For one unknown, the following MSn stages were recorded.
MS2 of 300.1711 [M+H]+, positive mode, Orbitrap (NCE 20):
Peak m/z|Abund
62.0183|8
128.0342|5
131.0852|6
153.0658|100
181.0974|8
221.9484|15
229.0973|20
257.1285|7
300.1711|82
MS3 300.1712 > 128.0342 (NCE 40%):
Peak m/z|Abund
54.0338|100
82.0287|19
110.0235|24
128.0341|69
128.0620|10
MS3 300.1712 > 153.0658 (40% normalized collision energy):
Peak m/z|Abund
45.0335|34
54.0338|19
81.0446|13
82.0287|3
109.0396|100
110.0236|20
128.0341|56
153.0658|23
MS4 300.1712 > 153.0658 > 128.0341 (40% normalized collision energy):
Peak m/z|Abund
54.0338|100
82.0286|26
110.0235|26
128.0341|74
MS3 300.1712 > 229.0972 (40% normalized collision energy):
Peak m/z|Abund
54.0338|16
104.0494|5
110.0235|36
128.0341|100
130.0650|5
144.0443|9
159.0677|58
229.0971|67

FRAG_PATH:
C17H22N3O2+ -(C10H13N)-> C7H9N2O2+
C17H22N3O2+ -(C4H9N)-> C13H13N2O2+
Q: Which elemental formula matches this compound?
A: C17H21N3O2
Q: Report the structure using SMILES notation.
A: CCC1CN(c2ccccc2)CCN1C(=O)c1coc(C)n1
